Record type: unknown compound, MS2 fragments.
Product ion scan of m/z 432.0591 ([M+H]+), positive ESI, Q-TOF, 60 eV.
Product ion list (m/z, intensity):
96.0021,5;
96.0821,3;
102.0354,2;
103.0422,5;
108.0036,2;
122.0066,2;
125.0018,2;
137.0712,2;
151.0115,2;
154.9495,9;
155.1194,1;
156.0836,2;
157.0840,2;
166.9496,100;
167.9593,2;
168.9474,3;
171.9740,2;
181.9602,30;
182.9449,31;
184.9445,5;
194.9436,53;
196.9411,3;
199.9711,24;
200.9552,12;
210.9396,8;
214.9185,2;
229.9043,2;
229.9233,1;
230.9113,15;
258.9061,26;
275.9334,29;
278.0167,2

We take [M+H]+, so the intact neutral weighs 432.0591 - 1.0073 = 431.0518 Da.
Allowing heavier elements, C16H22BrN3O4S fits at +0.9 ppm (RDBE 7).
Observed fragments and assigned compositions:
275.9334 C8H7BrNO3S+, loss of C8H16N2O
258.9061 C8H4BrO3S+, loss of C8H19N3O
230.9113 C7H4BrO2S+, loss of C9H19N3O2
194.9436 C8H4BrO+, loss of C8H19N3O3S
181.9602 C7H5BrN+, loss of C9H18N2O4S
166.9496 C7H4Br+, loss of C9H19N3O4S
103.0422 C7H5N+, loss of C9H18BrN2O4S
We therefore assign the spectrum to CCNC(=O)C1CCN(C(=O)c2cc(Br)cc(S(N)(=O)=O)c2C)CC1, a compound of formula C16H22BrN3O4S.
Caveat: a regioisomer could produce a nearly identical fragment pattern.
